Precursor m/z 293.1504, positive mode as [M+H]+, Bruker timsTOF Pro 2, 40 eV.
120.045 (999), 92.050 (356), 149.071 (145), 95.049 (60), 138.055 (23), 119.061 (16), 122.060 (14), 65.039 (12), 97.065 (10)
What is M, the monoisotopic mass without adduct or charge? 292.1423. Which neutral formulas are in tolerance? C15H20N2O4 (+2.8 ppm), C13H17FN6O (-5.7 ppm), C9H21N6O3P (+6.3 ppm), C15H20F4O (-6.5 ppm); 24 CHNOPSFCl formulas within 10 ppm. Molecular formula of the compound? C15H20N2O4. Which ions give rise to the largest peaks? 149.071 C8H9N2O+, 120.045 C7H6NO+, 95.049 C6H7O+, 92.050 C6H6N+. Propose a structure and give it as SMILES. Cc1ccncc1C(=O)NCC(C(=O)O)C1CCOCC1.
